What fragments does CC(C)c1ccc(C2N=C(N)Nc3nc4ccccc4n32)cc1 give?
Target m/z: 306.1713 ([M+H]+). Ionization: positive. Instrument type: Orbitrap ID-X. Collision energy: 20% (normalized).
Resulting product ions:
High [over 30%]: 306.171 | Mid [5 to 30%]: 148.112	159.066 | Low [up to 5%]: 289.144
